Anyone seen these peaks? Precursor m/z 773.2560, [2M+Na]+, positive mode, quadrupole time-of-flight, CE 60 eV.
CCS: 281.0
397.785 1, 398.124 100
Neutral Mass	375.1331
Formula	C20H17N5O3
